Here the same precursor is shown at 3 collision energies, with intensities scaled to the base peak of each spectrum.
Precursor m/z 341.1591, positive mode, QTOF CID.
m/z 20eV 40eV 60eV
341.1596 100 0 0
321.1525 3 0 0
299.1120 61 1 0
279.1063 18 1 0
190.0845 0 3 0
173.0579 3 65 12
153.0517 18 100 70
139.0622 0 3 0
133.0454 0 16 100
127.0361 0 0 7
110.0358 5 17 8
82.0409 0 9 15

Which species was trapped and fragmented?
[M+H]+
Molecular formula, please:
C16H19F3N4O
Propose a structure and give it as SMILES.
CC(C)n1cnnc1CC(=O)NCCc1ccc(C(F)(F)F)cc1
